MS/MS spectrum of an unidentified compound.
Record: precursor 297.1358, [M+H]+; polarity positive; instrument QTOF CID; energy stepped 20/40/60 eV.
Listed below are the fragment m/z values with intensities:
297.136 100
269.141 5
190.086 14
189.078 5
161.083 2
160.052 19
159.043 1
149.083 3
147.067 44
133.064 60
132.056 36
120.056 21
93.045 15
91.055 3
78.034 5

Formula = C16H16N4O2
Smiles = Cc1ccccc1OCC(=O)NCc1nnc2ccccn12
